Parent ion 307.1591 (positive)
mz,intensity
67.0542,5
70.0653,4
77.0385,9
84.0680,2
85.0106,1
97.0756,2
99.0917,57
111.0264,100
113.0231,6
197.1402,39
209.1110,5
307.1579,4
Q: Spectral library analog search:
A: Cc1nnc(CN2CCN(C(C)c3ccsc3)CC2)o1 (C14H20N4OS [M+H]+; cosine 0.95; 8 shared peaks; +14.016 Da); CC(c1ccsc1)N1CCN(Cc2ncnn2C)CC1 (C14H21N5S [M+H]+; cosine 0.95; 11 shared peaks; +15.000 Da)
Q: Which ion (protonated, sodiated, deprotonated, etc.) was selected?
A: [M+H]+
Q: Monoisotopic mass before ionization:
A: 306.1514
Q: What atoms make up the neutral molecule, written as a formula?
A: C15H22N4OS
Q: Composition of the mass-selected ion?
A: C15H23N4OS+
Q: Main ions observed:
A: 209.1110 C11H17N2S+, 197.1402 C9H17N4O+, 111.0264 C6H7S+, 99.0917 C5H11N2+, 70.0653 C4H8N+, 67.0542 C5H7+
Q: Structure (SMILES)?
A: CCc1nnc(CN2CCN(C(C)c3ccsc3)CC2)o1
Q: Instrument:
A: Bruker timsTOF Pro 2
Q: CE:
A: stepped 20/40/60 eV
Q: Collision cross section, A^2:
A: 169.1
